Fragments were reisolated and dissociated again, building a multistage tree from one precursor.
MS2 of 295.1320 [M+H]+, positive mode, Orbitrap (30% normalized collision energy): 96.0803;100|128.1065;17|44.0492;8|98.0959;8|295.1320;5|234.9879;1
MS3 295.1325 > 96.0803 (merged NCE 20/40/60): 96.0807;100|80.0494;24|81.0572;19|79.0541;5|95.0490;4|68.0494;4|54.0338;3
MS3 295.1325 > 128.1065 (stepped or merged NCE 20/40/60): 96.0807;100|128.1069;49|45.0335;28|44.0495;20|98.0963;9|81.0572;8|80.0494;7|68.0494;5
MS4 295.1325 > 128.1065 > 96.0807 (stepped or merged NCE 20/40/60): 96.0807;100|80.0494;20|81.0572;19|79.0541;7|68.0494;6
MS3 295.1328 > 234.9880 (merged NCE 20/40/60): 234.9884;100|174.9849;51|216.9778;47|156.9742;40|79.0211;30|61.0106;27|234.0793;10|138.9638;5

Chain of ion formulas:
C14H20ClN4O+ -(C8H10ClN3O)-> C6H10N+
C14H20ClN4O+ -(C7H6ClN3)-> C7H14NO+ -(CH4O)-> C6H10N+
Question: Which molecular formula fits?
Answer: C14H19ClN4O
Question: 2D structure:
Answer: COCC1(CNc2nc(C)c(C#N)cc2Cl)CCCN1
